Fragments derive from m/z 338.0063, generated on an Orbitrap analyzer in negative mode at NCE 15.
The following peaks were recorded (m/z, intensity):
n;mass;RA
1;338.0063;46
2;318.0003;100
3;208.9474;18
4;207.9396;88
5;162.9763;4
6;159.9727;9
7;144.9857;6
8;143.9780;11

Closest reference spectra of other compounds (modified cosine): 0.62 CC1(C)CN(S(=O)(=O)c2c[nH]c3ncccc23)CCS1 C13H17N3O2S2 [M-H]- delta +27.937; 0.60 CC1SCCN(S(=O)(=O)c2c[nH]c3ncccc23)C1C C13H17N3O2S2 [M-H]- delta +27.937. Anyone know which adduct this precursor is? [M-H]-. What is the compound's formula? C12H12ClF2NO4S. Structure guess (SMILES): O=C(NS(=O)(=O)c1c(Cl)ccc(F)c1F)C1CCCCO1.
